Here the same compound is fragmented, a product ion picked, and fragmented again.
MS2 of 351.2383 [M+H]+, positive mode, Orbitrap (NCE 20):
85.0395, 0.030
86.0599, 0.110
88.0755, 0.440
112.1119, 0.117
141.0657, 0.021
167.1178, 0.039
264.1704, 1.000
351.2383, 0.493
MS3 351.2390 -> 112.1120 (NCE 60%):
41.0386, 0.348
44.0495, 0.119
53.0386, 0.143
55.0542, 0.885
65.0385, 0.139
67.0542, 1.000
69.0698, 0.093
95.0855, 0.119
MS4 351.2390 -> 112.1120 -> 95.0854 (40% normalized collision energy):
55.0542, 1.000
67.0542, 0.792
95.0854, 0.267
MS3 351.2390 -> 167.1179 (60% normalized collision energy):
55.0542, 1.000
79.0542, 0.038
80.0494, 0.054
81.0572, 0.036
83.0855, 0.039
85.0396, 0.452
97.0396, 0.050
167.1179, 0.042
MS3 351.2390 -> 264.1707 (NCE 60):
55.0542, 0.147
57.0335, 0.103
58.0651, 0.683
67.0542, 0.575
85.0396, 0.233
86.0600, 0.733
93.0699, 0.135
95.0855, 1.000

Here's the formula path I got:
C18H31N4O3+ -(C11H17N3O3)-> C7H14N+ -(H3N)-> C7H11+
C18H31N4O3+ -(C9H16N2O2)-> C9H15N2O+
C18H31N4O3+ -(C4H9NO)-> C14H22N3O2+
Which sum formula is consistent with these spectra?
C18H30N4O3
What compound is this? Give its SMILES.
CCc1onc(C)c1NC(=O)NCC1(N2CCOCC2)CCCCC1
